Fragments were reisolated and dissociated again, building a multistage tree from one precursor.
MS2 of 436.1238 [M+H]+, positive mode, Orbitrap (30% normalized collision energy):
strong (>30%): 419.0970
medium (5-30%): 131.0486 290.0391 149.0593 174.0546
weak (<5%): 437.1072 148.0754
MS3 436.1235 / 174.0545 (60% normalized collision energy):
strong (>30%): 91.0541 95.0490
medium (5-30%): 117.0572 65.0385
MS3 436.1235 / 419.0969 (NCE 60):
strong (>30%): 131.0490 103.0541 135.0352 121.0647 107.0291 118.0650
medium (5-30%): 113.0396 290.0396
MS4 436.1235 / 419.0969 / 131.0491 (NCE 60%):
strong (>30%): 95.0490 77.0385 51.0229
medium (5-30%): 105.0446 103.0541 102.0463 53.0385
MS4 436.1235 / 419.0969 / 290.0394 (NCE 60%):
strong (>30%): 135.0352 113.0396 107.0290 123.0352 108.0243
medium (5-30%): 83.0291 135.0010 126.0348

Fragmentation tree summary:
C22H19FN5O2S+, minus C12H11FN4S gives C10H8NO2+
C22H19FN5O2S+, minus H3N gives C22H16FN4O2S+, minus C13H9FN4OS gives C9H7O+
So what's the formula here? C22H18FN5O2S. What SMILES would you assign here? NC(=O)c1cccc(CCNC(=O)c2nc(-c3cccs3)n(-c3cccc(F)c3)n2)c1.
